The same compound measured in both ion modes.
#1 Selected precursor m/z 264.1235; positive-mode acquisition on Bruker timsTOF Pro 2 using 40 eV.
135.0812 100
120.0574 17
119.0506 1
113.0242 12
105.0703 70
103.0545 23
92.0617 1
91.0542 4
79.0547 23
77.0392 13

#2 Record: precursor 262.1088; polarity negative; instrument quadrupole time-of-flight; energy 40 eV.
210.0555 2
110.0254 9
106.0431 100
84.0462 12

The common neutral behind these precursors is 263.1162 from 264.1235 as [M+H]+, 263.1161 from 262.1088 as [M-H]-.
Formula: C14H17NO4
Fragments: from the [M+H]+ precursor, 135.0812 C9H11O+, 120.0574 C8H8O+, 105.0703 C8H9+, 103.0545 C8H7+, 79.0547 C6H7+
Smiles: COc1ccc(CCNC(=O)C2CC2C(=O)O)cc1
